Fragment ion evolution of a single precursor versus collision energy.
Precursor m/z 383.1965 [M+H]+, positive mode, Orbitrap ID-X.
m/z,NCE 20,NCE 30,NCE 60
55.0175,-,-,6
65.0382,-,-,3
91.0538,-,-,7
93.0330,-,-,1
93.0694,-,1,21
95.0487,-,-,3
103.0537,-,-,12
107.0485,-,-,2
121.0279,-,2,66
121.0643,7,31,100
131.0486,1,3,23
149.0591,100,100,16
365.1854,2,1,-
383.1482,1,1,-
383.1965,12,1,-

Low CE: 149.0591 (C9H9O2+) most intense. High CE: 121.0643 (C8H9O+) most intense.
Question: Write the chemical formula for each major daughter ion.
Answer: 149.0591 C9H9O2+, 131.0486 C9H7O+, 121.0643 C8H9O+, 121.0279 C7H5O2+, 103.0537 C8H7+, 93.0694 C7H9+
Question: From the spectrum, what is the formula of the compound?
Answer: C22H26N2O4
Question: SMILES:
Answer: CCOc1ccc(N2CC(CNC(=O)c3ccccc3OCC)CC2=O)cc1
